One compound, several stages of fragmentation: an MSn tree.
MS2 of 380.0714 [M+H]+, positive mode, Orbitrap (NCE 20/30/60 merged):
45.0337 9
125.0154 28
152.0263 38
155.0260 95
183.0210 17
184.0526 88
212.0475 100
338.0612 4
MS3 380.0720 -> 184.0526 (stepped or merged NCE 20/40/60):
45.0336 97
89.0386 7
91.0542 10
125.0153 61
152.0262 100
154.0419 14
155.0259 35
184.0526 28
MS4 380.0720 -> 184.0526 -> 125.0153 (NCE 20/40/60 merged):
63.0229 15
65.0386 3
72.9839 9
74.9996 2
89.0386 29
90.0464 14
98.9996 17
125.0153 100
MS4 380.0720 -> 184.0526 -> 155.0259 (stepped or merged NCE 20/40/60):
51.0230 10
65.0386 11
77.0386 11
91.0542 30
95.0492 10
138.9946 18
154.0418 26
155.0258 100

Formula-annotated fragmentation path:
C18H19ClNO4S+ -(C9H8O3S)-> C9H11ClNO+ -(C2H5NO)-> C7H6Cl+
C18H19ClNO4S+ -(C9H8O3S)-> C9H11ClNO+ -(CH3N)-> C8H8ClO+
Q: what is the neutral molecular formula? C18H18ClNO4S
Translate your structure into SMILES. C(=O)(OC)C(c1ccccc1Cl)N1CCc2sc(OC(C)=O)cc2C1
Give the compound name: vicagrel
